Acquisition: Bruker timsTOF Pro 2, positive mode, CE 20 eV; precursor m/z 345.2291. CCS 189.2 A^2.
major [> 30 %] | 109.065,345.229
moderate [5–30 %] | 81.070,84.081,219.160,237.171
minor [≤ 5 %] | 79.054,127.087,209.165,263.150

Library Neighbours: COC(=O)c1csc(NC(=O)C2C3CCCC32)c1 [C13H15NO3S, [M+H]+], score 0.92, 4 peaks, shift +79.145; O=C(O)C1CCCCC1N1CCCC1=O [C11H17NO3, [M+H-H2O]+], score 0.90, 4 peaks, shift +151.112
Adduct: [M+H]+
Formula: C19H28N4O2
Fragments: 237.171 C12H21N4O+, 219.160 C12H19N4+, 109.065 C7H9O+, 84.081 C5H10N+, 81.070 C6H9+
Smiles: CCn1cc(CC(=O)NC2CCN(C(=O)C34CCCC3C4)CC2)cn1
